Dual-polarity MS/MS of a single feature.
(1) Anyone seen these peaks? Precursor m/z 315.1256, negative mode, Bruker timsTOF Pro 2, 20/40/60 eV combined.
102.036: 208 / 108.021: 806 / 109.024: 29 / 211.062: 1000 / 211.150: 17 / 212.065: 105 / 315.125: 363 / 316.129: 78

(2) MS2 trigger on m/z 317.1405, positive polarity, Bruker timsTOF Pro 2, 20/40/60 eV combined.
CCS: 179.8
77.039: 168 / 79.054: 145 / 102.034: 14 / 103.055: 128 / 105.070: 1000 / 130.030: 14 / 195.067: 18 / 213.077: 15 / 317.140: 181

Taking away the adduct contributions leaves 316.1329 from 315.1256 as [M-H]-, 316.1332 from 317.1405 as [M+H]+.
formula: C19H16N4O
fragments: from the [M+H]+ precursor, 105.070 C8H9+; 103.055 C8H7+; 79.054 C6H7+; 77.039 C6H5+
smiles: N#Cc1ccc(C(=O)Nc2ccnn2CCc2ccccc2)cc1
